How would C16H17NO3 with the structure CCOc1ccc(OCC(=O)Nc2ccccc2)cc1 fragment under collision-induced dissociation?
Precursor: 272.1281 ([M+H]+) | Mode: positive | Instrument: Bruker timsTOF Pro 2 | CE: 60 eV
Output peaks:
strong (>30%): 77.0385 81.0332 91.0541 110.0362
medium (5-30%): 82.0407 106.0649 109.0282 134.0601
Collision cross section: 170.5
